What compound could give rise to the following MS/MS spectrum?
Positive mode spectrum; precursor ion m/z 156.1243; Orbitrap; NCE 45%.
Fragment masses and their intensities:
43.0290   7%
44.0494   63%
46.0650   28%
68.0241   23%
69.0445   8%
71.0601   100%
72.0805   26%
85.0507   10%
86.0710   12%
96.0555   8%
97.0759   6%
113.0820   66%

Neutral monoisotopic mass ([M+H]+): 156.1243 - 1.0073 = 155.1170 Da
With 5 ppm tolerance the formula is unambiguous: C6H13N5 (-0.5 ppm, RDBE 3).
Which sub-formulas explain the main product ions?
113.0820 C4H9N4+, loss of C2H5N
71.0601 C3H7N2+, loss of C3H7N3
68.0241 C2H2N3+, loss of C4H12N2
46.0650 C2H8N+, loss of C4H6N4
44.0494 C2H6N+, loss of C4H8N4
Cleavage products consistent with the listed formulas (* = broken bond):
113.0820 *C1=NC(C)N=C(N)N1
The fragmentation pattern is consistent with CC1N=C(N)NC(N(C)C)=N1, formula C6H13N5.
Which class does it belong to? Organoheterocyclic compounds > Triazines > Aminotriazines
